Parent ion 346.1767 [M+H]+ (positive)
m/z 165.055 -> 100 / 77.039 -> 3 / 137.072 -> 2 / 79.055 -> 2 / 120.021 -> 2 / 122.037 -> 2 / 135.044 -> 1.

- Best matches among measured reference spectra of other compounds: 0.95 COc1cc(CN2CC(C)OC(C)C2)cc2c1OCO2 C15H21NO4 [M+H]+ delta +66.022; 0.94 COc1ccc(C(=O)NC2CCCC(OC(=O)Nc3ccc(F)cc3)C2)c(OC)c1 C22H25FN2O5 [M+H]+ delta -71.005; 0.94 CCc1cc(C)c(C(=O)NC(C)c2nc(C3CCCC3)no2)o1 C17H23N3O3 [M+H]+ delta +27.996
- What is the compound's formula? C18H23N3O4
- Which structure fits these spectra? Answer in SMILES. COc1cc(CNCC2CCOC2c2ccnn2C)cc2c1OCO2
- Instrument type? Bruker timsTOF Pro 2
- Collision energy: 40 eV
- CCS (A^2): 182.8
